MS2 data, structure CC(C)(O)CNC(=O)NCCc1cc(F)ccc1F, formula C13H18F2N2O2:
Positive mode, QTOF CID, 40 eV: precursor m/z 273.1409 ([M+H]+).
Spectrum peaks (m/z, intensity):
major (above 30% of base peak): [72.081 [C4H10N+],141.052 [C8H7F2+]]
moderate (5-30%): [101.039 [C8H5+],121.045 [C8H6F+],125.014]
minor (below 5%): [168.081]
